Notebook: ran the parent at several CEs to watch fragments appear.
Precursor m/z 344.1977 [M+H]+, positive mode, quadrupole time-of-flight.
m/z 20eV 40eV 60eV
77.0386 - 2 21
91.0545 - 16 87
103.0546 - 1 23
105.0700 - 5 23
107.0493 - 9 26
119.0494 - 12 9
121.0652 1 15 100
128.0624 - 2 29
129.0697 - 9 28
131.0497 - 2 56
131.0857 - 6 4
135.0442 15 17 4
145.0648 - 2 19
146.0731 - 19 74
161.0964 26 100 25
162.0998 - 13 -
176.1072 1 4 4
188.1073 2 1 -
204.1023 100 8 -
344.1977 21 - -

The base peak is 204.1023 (C12H14NO2+) when the collision energy is low and 121.0652 (C8H9O+) when it is high.
From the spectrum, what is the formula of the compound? C19H25N3O3. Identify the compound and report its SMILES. COc1ccc(C2CCN(C(=O)Nc3c(C)noc3C(C)C)C2)cc1.
